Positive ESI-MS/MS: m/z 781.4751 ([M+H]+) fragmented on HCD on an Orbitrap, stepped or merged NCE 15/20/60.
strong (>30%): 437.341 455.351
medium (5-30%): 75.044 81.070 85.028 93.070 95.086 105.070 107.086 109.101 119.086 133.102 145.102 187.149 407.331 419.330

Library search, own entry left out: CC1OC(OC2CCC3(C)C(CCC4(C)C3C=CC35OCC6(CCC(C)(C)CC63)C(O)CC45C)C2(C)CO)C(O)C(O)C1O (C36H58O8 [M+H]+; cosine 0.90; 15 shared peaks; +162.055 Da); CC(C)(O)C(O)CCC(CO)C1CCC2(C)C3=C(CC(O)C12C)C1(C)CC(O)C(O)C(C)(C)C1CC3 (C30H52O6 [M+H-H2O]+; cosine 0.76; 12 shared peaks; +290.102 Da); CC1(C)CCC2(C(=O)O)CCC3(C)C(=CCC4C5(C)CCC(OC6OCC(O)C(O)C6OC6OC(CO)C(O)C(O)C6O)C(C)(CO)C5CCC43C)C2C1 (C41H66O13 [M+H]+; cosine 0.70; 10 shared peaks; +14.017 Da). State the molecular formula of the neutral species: C42H68O13. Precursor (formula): C42H69O13+. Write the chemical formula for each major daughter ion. 455.351 C30H47O3+, 437.341 C30H45O2+, 419.330 C30H43O+, 407.331 C29H43O+, 105.070 C8H9+, 95.086 C7H11+, 85.028 C4H5O2+, 81.070 C6H9+. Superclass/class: Lipids and lipid-like molecules > Prenol lipids. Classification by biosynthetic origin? Terpenoids > Triterpenoids. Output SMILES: CC1OC(OC2CCC3(C)C(CCC4(C)C3C=CC3=C5CC(C)(C)CCC5(CO)C(O)CC34C)C2(C)CO)C(O)C(OC2OC(CO)C(O)C(O)C2O)C1O. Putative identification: saikosaponin B. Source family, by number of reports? Apiaceae.
